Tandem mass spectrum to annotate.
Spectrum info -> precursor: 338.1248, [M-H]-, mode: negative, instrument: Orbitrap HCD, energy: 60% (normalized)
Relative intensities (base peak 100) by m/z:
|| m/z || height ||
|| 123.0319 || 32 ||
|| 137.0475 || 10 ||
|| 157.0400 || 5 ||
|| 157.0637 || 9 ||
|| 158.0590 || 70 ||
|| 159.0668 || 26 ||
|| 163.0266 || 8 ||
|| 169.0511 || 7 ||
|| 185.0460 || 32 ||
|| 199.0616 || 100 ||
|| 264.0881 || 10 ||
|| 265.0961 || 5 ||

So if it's [M-H]-, the molecule itself is 338.1248 + 1.0073 = 339.1321 Da.
25 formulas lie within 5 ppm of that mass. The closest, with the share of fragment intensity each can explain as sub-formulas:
C11H18N9O2P -0.1 ppm, 97%
C12H18ClN9O -0.6 ppm, 84%
C17H17N5O3 -3.1 ppm, 100%
C10H22F4N3O3P -4.2 ppm, 82%
Looks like C17H17N5O3 is the answer: fragments fit, -3.1 ppm, RDBE 12.
Product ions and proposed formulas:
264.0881 C14H10N5O-, loss of C3H6O2
199.0616 C10H7N4O-, loss of C7H9NO2
185.0460 C9H5N4O-, loss of C8H11NO2
169.0511 C9H5N4-, loss of C8H11NO3
159.0668 C8H7N4-, loss of C9H9NO3
158.0590 C8H6N4-, loss of C9H10NO3
Fragment-to-structure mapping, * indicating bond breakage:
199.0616 *CC(=O)Nc1cccc(-c2ncn[nH]2)c1
185.0460 *C(=O)Nc1cccc(-c2ncn[nH]2)c1
159.0668 *Nc1cccc(-c2ncn[nH]2)c1
158.0590 *Nc1cccc(-c2ncn[nH]2)c1
The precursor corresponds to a C17H17N5O3 species with structure COc1cn(CC(=O)Nc2cccc(-c3ncn[nH]3)c2)c(C)cc1=O.
